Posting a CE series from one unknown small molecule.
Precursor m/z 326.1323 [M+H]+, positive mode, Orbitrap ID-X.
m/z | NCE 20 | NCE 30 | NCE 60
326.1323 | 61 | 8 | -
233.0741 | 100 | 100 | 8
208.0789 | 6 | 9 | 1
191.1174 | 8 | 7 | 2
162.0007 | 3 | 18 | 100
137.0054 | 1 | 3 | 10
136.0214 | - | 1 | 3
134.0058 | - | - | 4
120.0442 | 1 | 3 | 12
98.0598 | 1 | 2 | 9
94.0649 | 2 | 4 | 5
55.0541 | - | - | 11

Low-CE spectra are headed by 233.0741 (C12H13N2OS+); high-CE spectra are headed by 162.0007 (C8H4NOS+).
1. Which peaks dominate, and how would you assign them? 233.0741 C12H13N2OS+, 162.0007 C8H4NOS+, 120.0442 C7H6NO+, 55.0541 C4H7+
2. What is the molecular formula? C18H19N3OS
3. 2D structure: O=C(c1ccc(NC(=S)Nc2ccccc2)cc1)N1CCCC1
